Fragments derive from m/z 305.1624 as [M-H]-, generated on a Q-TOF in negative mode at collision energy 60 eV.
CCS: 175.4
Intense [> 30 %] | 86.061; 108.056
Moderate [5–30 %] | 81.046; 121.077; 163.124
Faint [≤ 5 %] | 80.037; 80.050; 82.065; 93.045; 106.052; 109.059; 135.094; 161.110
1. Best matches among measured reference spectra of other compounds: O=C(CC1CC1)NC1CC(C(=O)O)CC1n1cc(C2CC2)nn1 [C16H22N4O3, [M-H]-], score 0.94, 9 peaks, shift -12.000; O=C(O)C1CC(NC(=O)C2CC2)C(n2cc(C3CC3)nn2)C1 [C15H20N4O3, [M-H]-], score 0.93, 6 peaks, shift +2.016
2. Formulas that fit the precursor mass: C15H22N4O3 (+1.6 ppm), C13H24F2N4S (+2.3 ppm), C15H22F4N2 (-7.3 ppm), C15H25ClF2N2 (+7.3 ppm); 15 CHNOPSFCl formulas within 10 ppm
3. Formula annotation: C15H22N4O3
4. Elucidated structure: O=C(O)C1CC(NC(=O)C(C)C)C(n2cc(C3CC3)nn2)C1
